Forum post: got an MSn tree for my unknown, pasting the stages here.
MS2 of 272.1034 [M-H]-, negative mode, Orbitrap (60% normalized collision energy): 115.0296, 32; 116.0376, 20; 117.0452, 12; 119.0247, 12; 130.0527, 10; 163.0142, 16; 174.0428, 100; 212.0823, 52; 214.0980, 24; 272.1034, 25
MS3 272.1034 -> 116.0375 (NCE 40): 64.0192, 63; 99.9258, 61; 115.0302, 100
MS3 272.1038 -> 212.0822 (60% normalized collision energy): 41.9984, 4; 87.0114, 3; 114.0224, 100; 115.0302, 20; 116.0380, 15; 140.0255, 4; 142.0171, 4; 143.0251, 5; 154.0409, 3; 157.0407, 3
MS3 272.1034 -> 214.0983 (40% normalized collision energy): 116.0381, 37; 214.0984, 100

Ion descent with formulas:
C14H14N3O3- -(C7H10NO3)-> C7H4N2-
C14H14N3O3- -(C2H4O2)-> C12H10N3O-
C14H14N3O3- -(C2H2O2)-> C12H12N3O-
formula	C14H15N3O3
smiles	COC(=O)c1n[nH]c2ccc(C(=O)N3CCCC3)cc12
